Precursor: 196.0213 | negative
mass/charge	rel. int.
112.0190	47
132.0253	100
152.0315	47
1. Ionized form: [M-H]-
2. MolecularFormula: C9H5F2NO2
3. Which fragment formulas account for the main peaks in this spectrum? 152.0315 C8H4F2N-, 132.0253 C8H3FN-, 112.0190 C8H2N-
4. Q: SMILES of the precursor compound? O=C(O)c1cc2c(F)ccc(F)c2[nH]1
5. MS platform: Orbitrap ID-X
6. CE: 60% (normalized)
